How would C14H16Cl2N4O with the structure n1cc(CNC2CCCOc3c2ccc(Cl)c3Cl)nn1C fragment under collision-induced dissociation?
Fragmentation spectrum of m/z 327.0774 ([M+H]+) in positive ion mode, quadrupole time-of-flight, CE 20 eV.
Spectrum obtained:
215.0033 [100] <C10H9Cl2O+>
113.0831 [18] <C4H9N4+>
96.0567 [15] <C4H6N3+>
180.0351 [8]
179.0285 [2]
